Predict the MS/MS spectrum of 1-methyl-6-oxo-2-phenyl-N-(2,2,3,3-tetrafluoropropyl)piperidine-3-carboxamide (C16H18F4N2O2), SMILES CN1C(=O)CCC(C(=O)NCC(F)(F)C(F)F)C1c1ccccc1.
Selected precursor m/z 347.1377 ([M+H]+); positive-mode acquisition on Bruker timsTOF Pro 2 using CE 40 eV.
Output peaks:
m/z 117.071 <16>, 120.081 <10>, 129.071 <18>, 131.086 <11>, 143.050 <100>, 157.065 <42>, 185.060 <24>, 188.108 <17>
Collision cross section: 175.1
